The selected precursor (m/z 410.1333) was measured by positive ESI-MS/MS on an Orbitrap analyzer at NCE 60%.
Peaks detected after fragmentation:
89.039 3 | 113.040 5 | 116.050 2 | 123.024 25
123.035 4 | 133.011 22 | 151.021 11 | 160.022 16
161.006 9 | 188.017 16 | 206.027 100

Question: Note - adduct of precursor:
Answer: [M+H]+
Question: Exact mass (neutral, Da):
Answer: 409.1260
Question: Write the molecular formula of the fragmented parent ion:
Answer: C22H21FN3O2S+
Question: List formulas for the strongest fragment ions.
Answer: 188.017 C10H6NOS+; 160.022 C9H6NS+; 123.024 C7H4FO+
Question: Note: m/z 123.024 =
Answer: C7H4FO+
Question: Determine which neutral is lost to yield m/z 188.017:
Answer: C12H15FN2O
Question: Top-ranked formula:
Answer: C22H20FN3O2S
Question: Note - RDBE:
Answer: 14
Question: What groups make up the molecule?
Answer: amide; benzene ring; thiazole; aryl fluoride
Question: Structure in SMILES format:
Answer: O=C(c1cccc(F)c1)N1CCCN(C(=O)c2ncsc2-c2ccccc2)CC1
